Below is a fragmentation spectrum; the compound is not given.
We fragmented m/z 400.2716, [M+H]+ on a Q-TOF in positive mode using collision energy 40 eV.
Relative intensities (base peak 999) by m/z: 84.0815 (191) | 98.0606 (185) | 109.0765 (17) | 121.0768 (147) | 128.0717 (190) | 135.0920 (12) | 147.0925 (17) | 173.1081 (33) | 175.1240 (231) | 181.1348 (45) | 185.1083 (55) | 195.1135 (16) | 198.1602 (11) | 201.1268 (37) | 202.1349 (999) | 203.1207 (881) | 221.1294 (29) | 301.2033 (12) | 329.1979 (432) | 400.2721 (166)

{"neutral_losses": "C4H9N (pyrrolidine) to 329.1979", "formula": "C22H33N5O2", "smiles": "C1(NC(=O)C2CCN(c3ccc(C)cn3)CC2)CCCN(C(=O)N2CCCC2)C1"}
